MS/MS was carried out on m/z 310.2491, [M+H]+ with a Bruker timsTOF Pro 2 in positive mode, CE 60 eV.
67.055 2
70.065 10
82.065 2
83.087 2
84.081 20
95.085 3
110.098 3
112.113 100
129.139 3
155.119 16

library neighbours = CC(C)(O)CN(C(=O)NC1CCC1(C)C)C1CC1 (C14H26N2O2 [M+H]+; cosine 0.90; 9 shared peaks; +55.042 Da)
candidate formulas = C17H31N3O2 (+0.6 ppm), C14H32FN3O3 (-3.1 ppm), C10H28FN9O (+5.6 ppm), C15H30F3N3 (+8.5 ppm); 7 CHNOPSFCl formulas within 10 ppm
formula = C17H31N3O2
fragments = 155.119 C8H15N2O+; 112.113 C7H14N+; 95.085 C7H11+; 84.081 C5H10N+; 70.065 C4H8N+
smiles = C(C)(C)(C)NC(=O)NC(C)C1CCCN(C(=O)C2CCC2)C1
